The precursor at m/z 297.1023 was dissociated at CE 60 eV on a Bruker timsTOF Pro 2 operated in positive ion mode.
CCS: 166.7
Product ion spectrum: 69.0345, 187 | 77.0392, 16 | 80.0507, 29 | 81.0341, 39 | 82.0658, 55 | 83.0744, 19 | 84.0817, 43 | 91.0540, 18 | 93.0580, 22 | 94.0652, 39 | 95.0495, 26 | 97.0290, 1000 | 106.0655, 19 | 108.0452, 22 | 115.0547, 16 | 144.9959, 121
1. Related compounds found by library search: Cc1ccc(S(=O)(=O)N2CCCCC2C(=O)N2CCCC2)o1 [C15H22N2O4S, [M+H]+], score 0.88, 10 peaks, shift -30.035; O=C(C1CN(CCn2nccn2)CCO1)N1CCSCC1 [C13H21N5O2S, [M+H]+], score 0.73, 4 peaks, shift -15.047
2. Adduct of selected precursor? [M+H]+
3. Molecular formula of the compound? C12H16N4O3S
4. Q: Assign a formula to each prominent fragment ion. 144.9959 C5H5O3S+, 84.0817 C5H10N+, 82.0658 C5H8N+, 81.0341 C5H5O+, 69.0345 C4H5O+
5. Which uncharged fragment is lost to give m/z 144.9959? C7H12N4
6. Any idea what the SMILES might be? Cc1ccc(S(=O)(=O)N2CCCC(n3ccnn3)C2)o1
